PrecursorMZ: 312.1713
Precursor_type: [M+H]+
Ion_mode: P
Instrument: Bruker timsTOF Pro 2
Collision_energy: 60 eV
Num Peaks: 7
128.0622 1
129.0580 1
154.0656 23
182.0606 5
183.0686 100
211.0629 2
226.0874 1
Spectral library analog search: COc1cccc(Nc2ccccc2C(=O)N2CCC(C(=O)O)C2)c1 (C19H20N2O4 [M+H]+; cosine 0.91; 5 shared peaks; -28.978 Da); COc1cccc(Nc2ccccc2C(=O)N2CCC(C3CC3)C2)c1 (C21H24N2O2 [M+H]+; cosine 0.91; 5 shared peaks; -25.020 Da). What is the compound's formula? C18H21N3O2. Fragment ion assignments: 183.0686 C12H9NO+, 182.0606 C12H8NO+, 154.0656 C11H8N+. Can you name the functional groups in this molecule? amide; methoxy; primary amine; aniline nitrogen; benzene ring; pyrrolidine. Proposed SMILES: COc1cccc(Nc2ccccc2C(=O)N2CCC(N)C2)c1.
